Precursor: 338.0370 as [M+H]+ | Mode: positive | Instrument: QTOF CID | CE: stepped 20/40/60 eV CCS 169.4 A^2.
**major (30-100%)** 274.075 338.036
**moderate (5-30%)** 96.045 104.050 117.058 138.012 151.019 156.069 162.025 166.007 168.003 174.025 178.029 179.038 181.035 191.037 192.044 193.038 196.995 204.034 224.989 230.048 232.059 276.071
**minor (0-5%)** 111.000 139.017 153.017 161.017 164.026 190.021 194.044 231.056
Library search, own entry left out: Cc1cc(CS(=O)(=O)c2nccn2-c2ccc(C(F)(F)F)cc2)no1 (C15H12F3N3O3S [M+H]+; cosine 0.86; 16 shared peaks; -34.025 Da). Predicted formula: C14H12ClN3O3S. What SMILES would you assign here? c1(C)cc(CS(=O)(=O)c2nccn2-c2cccc(Cl)c2)no1.
